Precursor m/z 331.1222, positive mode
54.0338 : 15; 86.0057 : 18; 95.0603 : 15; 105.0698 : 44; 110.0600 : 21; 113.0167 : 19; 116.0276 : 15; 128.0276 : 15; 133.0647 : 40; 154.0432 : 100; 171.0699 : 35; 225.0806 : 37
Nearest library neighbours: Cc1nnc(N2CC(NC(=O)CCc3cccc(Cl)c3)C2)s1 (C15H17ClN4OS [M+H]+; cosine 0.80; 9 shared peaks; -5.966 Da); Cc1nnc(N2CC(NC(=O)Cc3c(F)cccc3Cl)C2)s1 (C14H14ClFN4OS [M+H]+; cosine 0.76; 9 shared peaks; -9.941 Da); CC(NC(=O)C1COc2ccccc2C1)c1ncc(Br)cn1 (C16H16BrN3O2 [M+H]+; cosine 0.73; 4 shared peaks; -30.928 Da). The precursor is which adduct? [M+H]+. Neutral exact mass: 330.1150. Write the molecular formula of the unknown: C16H18N4O2S. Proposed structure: C1C(NC(=O)C2CCc3ccccc3O2)CN1c1nnc(C)s1. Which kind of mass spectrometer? Orbitrap ID-X. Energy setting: NCE 60%.
